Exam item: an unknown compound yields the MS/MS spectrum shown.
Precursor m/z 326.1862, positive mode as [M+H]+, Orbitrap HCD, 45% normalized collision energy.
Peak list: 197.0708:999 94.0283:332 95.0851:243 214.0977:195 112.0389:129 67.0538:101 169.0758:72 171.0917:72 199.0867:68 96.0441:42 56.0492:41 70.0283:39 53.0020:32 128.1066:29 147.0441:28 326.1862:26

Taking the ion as [M+H]+, the neutral mass is 326.1862 - 1.0073 = 325.1789 Da.
Searched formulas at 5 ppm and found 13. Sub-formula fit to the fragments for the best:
C19H23N3O2 -0.3 ppm, 100%
C10H25FN7O2P -0.7 ppm, 86%
C9H21F2N9O2 +0.9 ppm, 85%
best_formula=C19H23N3O2 ppm_error=-0.3 rdbe=10
Proposed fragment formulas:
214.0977 C12H12N3O+, loss of C7H12O
199.0867 C12H11N2O+, loss of C7H13NO
197.0708 C12H9N2O+, loss of C7H15NO
171.0917 C11H11N2+, loss of C8H13NO2
169.0758 C11H9N2+, loss of C8H15NO2
96.0441 C5H6NO+, loss of C14H18N2O
95.0851 C7H11+, loss of C12H13N3O2
67.0538 C5H7+, loss of C14H17N3O2
56.0492 C3H6N+, loss of C16H18N2O2
Which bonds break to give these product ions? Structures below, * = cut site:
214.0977 *NC(=O)c1cnc(-c2ccccc2)nc1C
199.0867 *C(=O)c1cnc(-c2ccccc2)nc1C
197.0708 *C(=O)c1cnc(-c2ccccc2)nc1C
171.0917 *c1cnc(-c2ccccc2)nc1C
Solution: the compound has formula C19H23N3O2 and SMILES Cc1nc(-c2ccccc2)ncc1C(=O)NC1CCC(CO)CC1.
